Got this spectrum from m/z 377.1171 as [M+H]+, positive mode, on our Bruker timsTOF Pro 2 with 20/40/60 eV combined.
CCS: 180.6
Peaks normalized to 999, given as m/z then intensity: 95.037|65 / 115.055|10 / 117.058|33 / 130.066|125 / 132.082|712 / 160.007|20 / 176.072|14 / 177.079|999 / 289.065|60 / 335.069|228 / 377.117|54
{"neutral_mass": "376.1093", "precursor_ion": "C18H21N2O5S+", "fragments": "335.069 C15H15N2O5S+; 289.065 C14H13N2O3S+; 177.079 C10H11NO2+; 132.082 C9H10N+; 130.066 C9H8N+; 117.058 C8H7N+; 95.037 C5H5NO+", "neutral_losses": "C3H6 (propene) to 335.069, C4H8O2 (C4H8O2) to 289.065", "formula": "C18H20N2O5S", "rdbe": "10", "groups": "carboxylic acid, aniline nitrogen, sulfonamide, benzene ring, pyridine", "smiles": "c1cc(OC(C)C)ncc1S(=O)(=O)N1CCC(C(=O)O)c2ccccc21"}
